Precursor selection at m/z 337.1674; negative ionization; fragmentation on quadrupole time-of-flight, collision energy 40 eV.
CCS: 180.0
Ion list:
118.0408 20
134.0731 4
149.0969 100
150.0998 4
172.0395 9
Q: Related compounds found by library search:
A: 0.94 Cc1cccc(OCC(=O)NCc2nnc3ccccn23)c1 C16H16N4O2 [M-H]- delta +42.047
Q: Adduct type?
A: [M-H]-
Q: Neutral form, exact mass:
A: 338.1743
Q: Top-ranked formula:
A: C19H22N4O2
Q: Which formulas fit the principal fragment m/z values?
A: 149.0969 C10H13O-, 134.0731 C7H8N3-, 118.0408 C6H4N3-
Q: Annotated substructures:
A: amide, benzene ring, pyridine
Q: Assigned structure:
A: Cc1ccc(C(C)C)cc1OCC(=O)NCc1nnc2ccccn12
Q: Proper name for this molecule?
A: 2-[2-methyl-5-(propan-2-yl)phenoxy]-N-({[1,2,4]triazolo[4,3-a]pyridin-3-yl}methyl)acetamide
